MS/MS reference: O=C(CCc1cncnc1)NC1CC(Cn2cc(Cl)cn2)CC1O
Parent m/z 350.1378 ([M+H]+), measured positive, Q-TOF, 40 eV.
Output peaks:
77.0396 36 C6H5+
79.0551 78 C6H7+
80.0504 5 C5H6N+
81.0580 4 C5H7N+
96.0814 100 C6H10N+
97.0651 3 C6H9O+
103.0065 23 C3H4ClN2+
107.0610 16 C6H7N2+
114.0918 16 C6H12NO+
115.0061 4 C4H4ClN2+
125.0723 3
134.0715 3 C7H8N3+
135.0560 15 C7H7N2O+
152.0826 25 C7H10N3O+
181.0531 4 C9H10ClN2+
CCS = 178.0
